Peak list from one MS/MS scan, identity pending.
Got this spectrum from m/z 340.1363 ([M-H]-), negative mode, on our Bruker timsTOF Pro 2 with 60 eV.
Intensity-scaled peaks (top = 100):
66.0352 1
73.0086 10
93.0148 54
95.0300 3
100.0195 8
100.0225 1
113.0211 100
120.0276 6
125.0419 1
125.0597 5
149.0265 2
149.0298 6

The [M-H]- assignment implies a neutral mass of 340.1363 + 1.0073 = 341.1436 Da.
Taking C17H21F2NO4 from the 49 candidates at 10 ppm (-0.8 ppm error, RDBE 7).
Breaking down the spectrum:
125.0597 C7H9O2-, loss of C10H11F2NO2
113.0211 C6H3F2-, loss of C11H17NO4
95.0300 C6H4F-, loss of C11H16FNO4
93.0148 C6H2F-, loss of C11H18FNO4
73.0086 C6H-, loss of C11H19F2NO4
Cleaved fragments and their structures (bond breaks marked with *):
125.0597 *C(=O)CC1CCOCC1
113.0211 *c1cccc(F)c1F
Verdict: O=C(O)CCN(Cc1cccc(F)c1F)C(=O)CC1CCOCC1 (formula C17H21F2NO4).
